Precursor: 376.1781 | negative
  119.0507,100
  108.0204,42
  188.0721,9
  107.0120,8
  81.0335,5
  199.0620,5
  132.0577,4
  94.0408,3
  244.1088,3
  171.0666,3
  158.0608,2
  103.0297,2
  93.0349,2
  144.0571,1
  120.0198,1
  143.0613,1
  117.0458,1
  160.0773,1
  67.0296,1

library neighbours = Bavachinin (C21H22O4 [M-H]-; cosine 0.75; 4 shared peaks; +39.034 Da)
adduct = [M-H]-
candidate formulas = C21H23N5O2 (+0.5 ppm), C11H29F2N7OS2 (+2.8 ppm), C16H29FN3O4P (-6.9 ppm), C19H22F3N5 (+7.0 ppm), C16H21F2N9 (-9.1 ppm); 59 CHNOPSFCl formulas within 10 ppm
formula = C21H23N5O2
rdbe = 13
smiles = n1ccc(NC(=O)N2CCC(c3ccc(OC)cc3)C2)n1Cc1ccccn1
instrument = Bruker timsTOF Pro 2
collision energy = 60 eV
ccs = 196.5
